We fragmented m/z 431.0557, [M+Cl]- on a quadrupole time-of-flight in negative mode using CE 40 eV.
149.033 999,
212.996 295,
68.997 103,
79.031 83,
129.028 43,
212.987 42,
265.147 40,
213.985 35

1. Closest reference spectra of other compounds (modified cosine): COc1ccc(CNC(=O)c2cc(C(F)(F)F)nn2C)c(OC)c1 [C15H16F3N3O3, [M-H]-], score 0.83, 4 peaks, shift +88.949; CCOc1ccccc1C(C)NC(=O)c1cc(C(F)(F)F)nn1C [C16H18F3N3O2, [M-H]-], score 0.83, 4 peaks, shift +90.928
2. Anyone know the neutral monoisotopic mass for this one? 396.0868
3. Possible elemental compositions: C17H15F3N4O2S (-1.2 ppm), C13H27Cl2O7P (-2.1 ppm), C12H22ClN6O3PS (-9.4 ppm); 212 CHNOPSFCl formulas within 10 ppm
4. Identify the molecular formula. C17H15F3N4O2S
5. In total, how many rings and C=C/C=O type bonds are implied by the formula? 11
6. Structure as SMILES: Cn1nc(C(F)(F)F)cc1S(=O)(=O)N1CC=C(c2ccc(C#N)cc2)CC1
